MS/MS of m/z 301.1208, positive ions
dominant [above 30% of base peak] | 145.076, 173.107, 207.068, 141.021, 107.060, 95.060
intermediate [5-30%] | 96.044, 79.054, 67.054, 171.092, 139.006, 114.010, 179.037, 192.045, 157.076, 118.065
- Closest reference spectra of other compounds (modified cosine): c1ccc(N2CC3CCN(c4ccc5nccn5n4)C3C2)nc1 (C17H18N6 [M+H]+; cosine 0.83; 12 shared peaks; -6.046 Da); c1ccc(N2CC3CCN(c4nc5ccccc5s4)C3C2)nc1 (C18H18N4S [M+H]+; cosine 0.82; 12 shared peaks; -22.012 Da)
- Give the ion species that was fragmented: [M+H]+
- Top-ranked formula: C16H17ClN4
- What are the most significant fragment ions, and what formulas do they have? 207.068 C11H12ClN2+; 173.107 C11H13N2+; 145.076 C9H9N2+; 141.021 C6H6ClN2+; 107.060 C6H7N2+
- Name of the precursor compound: 3-chloro-4-[5-(pyridin-2-yl)-octahydropyrrolo[3,4-b]pyrrol-1-yl]pyridine
- Structure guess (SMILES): Clc1cnccc1N1CCC2CN(c3ccccn3)CC21
- Instrument: Orbitrap ID-X
- Energy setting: NCE 60
